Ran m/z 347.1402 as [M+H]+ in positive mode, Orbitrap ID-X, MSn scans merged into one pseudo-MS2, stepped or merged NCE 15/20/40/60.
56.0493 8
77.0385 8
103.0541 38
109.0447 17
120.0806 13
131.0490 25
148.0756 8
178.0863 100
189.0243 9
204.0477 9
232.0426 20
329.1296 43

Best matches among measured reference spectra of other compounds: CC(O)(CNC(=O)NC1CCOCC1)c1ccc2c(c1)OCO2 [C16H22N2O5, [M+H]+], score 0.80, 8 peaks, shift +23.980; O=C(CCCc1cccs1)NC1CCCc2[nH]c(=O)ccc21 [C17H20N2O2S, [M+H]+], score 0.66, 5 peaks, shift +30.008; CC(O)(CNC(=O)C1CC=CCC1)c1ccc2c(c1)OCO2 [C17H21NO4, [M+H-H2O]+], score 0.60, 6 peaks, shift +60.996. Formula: C18H19FN2O4. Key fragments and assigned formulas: 329.1296 C18H18FN2O3+, 178.0863 C10H12NO2+, 131.0490 C9H7O+, 109.0447 C7H6F+, 103.0541 C8H7+. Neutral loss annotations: H2O (water) to 329.1296. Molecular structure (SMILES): CC(O)(CNC(=O)NCc1ccc(F)cc1)c1ccc2c(c1)OCO2.
